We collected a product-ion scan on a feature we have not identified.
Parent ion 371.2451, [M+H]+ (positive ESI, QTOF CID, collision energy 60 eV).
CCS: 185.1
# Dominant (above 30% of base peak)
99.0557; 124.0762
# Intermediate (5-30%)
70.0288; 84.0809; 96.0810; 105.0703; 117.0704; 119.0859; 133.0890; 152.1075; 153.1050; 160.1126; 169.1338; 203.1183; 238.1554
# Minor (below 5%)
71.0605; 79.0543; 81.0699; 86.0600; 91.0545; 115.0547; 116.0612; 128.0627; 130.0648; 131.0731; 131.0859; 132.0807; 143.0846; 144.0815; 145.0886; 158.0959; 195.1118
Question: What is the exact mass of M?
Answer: 370.2369
Question: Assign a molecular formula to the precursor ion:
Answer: C21H31N4O2+
Question: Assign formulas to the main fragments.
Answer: 152.1075 C9H14NO+; 124.0762 C7H10NO+; 99.0557 C4H7N2O+
Question: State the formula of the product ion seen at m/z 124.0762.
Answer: C7H10NO+
Question: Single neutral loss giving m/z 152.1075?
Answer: C12H17N3O
Question: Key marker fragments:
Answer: 84.0809 = tetrahydropyridinium (piperidine type)
Question: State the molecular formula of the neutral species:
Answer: C21H30N4O2
Question: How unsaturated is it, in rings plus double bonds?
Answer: 9
Question: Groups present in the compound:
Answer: lactam, tertiary amine, urea, benzene ring, piperidine
Question: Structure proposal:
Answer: O=C(NCCN1CCc2ccccc2C1)N1CCC(N2CCCC2=O)CC1
